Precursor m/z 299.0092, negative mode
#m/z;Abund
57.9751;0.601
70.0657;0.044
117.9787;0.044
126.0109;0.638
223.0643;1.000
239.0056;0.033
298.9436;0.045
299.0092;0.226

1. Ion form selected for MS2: [M-H]-
2. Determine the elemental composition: C12H13ClN2OS2
3. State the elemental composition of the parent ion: C12H12ClN2OS2-
4. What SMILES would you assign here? O=C(CCSC1=NCCS1)Nc1ccccc1Cl
5. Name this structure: N-(2-chlorophenyl)-3-(4,5-dihydro-1,3-thiazol-2-ylsulfanyl)propanamide
6. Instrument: Orbitrap ID-X
7. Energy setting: NCE 20/30/60 merged
